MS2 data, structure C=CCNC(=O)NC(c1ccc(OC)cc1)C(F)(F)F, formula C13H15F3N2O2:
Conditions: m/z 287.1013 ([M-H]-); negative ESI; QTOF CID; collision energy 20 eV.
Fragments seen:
<mz>68.9941 149.0290 164.0503 184.0578 195.0133 196.0202 210.0370 230.0429</mz>
<intensity>0.03 0.02 0.09 0.06 0.04 0.06 1.00 0.04</intensity>
Collision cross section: 165.6
